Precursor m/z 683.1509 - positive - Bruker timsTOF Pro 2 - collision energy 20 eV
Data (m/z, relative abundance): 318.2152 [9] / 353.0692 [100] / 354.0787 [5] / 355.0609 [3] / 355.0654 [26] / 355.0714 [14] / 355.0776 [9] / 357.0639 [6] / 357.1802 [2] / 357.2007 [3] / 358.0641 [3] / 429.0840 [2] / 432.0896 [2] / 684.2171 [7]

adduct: [2M+Na]+
formula: C14H19ClN2O3S
rdbe: 6
